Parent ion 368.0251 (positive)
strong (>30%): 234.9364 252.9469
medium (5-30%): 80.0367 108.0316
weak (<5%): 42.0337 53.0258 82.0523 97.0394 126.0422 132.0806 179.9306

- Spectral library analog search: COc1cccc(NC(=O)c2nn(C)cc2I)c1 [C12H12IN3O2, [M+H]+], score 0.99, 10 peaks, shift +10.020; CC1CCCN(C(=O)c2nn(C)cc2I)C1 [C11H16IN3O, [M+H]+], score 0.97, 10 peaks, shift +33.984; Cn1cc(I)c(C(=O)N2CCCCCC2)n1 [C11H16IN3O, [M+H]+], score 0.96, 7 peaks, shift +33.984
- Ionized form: [M+H]+
- Neutral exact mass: 367.0182
- Assigned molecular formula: C14H14IN3O
- Note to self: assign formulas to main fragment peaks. 234.9364 C5H4IN2O+, 108.0316 C5H4N2O+, 80.0367 C4H4N2+, 42.0337 C2H4N+
- Name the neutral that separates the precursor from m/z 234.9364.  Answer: C9H11N
- Give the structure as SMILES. CC1Cc2ccccc2N1C(=O)c1nn(C)cc1I
- MS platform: Orbitrap ID-X
- Energy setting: 60% (normalized)
